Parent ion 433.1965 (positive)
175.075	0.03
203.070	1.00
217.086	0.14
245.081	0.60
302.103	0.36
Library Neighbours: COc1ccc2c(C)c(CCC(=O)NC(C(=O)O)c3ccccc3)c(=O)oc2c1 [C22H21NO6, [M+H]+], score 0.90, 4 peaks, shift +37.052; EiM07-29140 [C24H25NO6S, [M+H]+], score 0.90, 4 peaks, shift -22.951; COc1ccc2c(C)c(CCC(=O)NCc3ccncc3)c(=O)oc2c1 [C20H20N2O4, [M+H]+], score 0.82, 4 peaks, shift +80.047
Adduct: [M+H]+
Candidate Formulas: C22H28N2O7 (-1.0 ppm), C14H31F2N6O3PS (+1.9 ppm), C23H29FN2O3S (+2.2 ppm), C12H30Cl2N10O3 (+3.0 ppm), C13H27F3N8O3S (+3.1 ppm); 82 CHNOPSFCl formulas within 5 ppm
Formula: C22H28N2O7
Fragments: 302.103 C16H16NO5+; 245.081 C14H13O4+; 217.086 C13H13O3+; 203.070 C12H11O3+; 175.075 C11H11O2+
Class: Organic acids and derivatives > Carboxylic acids and derivatives
Name: EiM07-28458
Smiles: c1(C)c(O)ccc2c(C)c(CCC(=O)NCC(=O)NC(CC(C)C)C(=O)O)c(=O)oc12
Instrument: Orbitrap ID-X
Collision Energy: NCE 15/20/60 merged
